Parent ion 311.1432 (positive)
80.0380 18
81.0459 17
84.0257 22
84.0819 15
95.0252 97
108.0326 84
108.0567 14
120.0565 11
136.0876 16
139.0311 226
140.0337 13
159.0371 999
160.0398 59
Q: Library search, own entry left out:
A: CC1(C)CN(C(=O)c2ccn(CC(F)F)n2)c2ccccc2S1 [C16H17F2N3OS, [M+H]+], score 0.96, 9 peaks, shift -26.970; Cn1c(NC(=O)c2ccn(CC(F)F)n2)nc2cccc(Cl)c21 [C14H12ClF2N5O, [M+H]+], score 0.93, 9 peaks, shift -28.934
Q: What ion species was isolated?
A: [M+H]+
Q: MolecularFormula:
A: C13H16F2N6O
Q: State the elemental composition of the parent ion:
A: C13H17F2N6O+
Q: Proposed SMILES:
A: O=C(c1ccn(CC(F)F)n1)N1CCCCC1c1nc[nH]n1
Q: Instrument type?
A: Bruker timsTOF Pro 2
Q: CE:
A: 60 eV
Q: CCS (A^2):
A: 167.9
